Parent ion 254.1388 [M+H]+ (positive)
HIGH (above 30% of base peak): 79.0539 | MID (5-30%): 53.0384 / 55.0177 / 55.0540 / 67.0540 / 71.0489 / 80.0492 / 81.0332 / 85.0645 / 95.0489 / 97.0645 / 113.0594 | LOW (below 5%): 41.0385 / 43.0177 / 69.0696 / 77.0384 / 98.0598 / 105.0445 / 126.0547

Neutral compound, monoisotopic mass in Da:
253.1314
Which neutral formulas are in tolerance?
C13H19NO4 (+0.5 ppm), C11H21F2NOS (+1.3 ppm), C8H20ClN5O2 (+3.8 ppm), C7H20N5O3P (+4.5 ppm); 6 CHNOPSFCl formulas within 5 ppm
Suggest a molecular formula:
C13H19NO4
Peak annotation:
79.0539 C6H7+, 71.0489 C4H7O+, 67.0540 C5H7+
SMILES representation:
COC(=O)C1CCC1C(=O)NC1CC2CCC1O2
Which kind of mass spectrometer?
Orbitrap ID-X
Energy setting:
NCE 60
